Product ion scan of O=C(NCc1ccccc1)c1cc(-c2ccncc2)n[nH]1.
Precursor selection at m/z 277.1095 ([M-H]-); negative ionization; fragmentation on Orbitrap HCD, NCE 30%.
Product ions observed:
40.0188, 14 C2H2N-; 103.0297, 6; 117.0454, 3; 144.0565, 100 C8H6N3-; 277.1097, 34 C16H13N4O-
